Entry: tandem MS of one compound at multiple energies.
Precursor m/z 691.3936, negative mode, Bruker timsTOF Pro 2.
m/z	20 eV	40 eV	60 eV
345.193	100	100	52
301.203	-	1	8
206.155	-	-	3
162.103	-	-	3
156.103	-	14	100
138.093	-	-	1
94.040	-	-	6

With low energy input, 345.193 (C18H25N4O3-) is the prominent product ion; with high energy input, 156.103 (C8H14NO2-) is.
{"adduct": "[2M-H]-", "formula": "C18H26N4O3", "smiles": "O=C(O)CCC1CCCCN1C(=O)C1CCN(c2cnccn2)CC1"}
